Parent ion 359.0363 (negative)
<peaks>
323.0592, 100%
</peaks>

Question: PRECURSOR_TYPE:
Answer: [M+Cl]-
Question: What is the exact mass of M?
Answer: 324.0666
Question: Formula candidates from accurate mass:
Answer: C18H13ClN2O2 (+1.1 ppm), C8H13F5N4O2S (-3.2 ppm), C13H14Cl2N6 (+3.7 ppm); 46 CHNOPSFCl formulas within 5 ppm
Question: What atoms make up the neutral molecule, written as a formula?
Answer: C18H13ClN2O2
Question: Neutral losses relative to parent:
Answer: ClH (hydrogen chloride) to 323.0592
Question: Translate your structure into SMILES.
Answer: O=C(Nc1ccc(Oc2ccccc2)cc1)c1ccnc(Cl)c1
Question: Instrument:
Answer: Orbitrap ID-X
Question: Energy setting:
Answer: NCE 20%
